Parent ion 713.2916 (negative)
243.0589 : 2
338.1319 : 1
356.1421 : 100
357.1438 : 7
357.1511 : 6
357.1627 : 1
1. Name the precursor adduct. [2M-H]-
2. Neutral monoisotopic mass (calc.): 357.1489
3. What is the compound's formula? C19H20FN3O3
4. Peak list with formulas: 356.1421 C19H19FN3O3-
5. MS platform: Bruker timsTOF Pro 2
6. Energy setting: 40 eV
7. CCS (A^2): 266.1
